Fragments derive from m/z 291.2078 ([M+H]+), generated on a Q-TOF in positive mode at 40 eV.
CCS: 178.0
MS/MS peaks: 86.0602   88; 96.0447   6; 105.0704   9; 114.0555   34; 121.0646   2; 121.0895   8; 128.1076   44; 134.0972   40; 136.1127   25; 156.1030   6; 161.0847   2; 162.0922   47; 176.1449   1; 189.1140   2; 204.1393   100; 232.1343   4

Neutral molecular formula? C17H26N2O2. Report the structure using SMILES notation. C(CC(=O)NC(C)C)CC(=O)N(C)c1cc(C)cc(C)c1. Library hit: N'-(3,5-dimethylphenyl)-N'-methyl-N-(propan-2-yl)pentanediamide.
